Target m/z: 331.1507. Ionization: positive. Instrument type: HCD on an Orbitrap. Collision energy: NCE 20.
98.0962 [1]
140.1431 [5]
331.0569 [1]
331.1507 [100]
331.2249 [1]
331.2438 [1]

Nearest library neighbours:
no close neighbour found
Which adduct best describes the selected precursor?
[M+H]+
Monoisotopic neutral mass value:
330.1436
Candidate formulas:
C15H26N2O2S2 (-0.4 ppm), C11H23FN2O8 (-1.3 ppm), C16H27O3PS (+4.8 ppm), C9H24Cl2N8O (-4.8 ppm); 31 CHNOPSFCl formulas within 5 ppm
Which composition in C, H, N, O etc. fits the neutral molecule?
C15H26N2O2S2
Propose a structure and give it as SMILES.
CCc1ccc(S(=O)(=O)NCC2CCN(C(C)C)CC2)s1
